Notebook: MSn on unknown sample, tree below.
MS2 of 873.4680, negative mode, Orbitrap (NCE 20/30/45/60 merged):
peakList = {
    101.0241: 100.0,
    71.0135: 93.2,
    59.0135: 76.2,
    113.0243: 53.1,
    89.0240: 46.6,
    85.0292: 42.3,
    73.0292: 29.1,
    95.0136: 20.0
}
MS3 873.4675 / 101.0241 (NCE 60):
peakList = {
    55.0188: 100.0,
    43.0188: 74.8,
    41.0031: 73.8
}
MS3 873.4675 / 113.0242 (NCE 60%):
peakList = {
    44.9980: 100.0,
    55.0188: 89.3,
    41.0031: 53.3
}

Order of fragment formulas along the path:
C40H73O20-, minus C36H68O17 gives C4H5O3-
C40H73O20-, minus C35H68O17 gives C5H5O3-
{"adduct": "[M-H]-", "formula": "C40H74O20", "class": "Fatty acyl glycosides", "name": "3,15,21-tris[[(2R,3R,4S,5S,6R)-3,4,5-trihydroxy-6-(hydroxymethyl)oxan-2-yl]oxy]docosanoic acid", "smiles": "CC(CCCCCC(CCCCCCCCCCCC(CC(=O)O)OC1OC(CO)C(O)C(O)C1O)OC1OC(CO)C(O)C(O)C1O)OC1OC(CO)C(O)C(O)C1O"}
